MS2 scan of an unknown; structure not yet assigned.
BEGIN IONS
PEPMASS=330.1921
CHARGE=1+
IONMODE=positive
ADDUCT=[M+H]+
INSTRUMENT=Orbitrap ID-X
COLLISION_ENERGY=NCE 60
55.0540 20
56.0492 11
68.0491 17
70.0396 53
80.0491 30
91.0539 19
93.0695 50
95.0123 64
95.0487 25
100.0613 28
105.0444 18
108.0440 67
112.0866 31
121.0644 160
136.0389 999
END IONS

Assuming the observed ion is [M+H]+, M is 330.1921 - 1.0073 = 329.1848 Da.
Candidate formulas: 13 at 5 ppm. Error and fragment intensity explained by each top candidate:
C17H23N5O2 -1.1 ppm, 100%
C12H24ClN9 +1.5 ppm, 84%
C9H25ClFN9O -1.9 ppm, 69%
C14H24FN5O3 -4.5 ppm, 100%
Candidate C17H23N5O2 preferred (-1.1 ppm, RDBE 9); candidates such as C14H24FN5O3 achieve the same coverage only with more heteroatom kinds.
My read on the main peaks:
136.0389 C7H6NO2+, loss of C10H18N4
112.0866 C5H10N3+, loss of C12H14N2O2
108.0440 C6H6NO+, loss of C11H18N4O
70.0396 C2H4N3+, loss of C15H20N2O2
Likely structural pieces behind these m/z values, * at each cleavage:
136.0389 *C(=O)c1ccc(OC)nc1
112.0866 *c1nncn1CCC
108.0440 *c1ccc(OC)nc1
70.0396 *c1nncn1*
Output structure CCCn1cnnc1C1CCCCN1C(=O)c1ccc(OC)nc1, formula C17H23N5O2.
